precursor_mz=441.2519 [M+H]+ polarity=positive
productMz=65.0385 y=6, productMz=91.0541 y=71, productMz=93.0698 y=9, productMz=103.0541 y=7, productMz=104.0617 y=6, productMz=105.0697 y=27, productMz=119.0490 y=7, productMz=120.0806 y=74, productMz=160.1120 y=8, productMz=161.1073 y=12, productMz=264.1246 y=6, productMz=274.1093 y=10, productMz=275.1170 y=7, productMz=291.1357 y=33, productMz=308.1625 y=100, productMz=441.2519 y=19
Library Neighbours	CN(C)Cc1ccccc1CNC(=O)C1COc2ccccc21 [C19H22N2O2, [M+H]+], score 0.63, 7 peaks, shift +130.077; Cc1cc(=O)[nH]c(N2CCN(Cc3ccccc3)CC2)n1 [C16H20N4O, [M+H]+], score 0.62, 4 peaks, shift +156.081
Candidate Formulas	C19H38F2N4OS2 (-2.0 ppm), C24H33ClN6 (-2.0 ppm), C25H28N8 (+2.1 ppm); 46 CHNOPSFCl formulas within 5 ppm
Formula	C25H28N8
Diagnostic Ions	91.0541 = benzyl/tropylium
Smiles	N(Cc1cccc(CN)c1)c1ncnc2c(N3CCN(Cc4ccccc4)CC3)ncnc12
Instrument	Orbitrap ID-X, MSn scans merged into one pseudo-MS2
Collision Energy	stepped or merged NCE 20/30/40/60
